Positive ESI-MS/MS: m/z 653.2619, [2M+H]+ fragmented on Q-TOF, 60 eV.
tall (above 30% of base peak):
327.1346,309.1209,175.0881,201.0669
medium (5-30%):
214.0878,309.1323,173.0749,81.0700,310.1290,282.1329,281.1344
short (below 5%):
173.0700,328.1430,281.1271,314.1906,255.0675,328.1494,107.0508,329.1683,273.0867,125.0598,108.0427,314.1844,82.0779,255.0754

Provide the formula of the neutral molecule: C18H18N2O4
Which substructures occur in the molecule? carboxylic acid, amide, benzene ring
Please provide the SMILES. O=C(O)C1CC=CCC1C(=O)Nc1ccc2oc(C3CC3)nc2c1
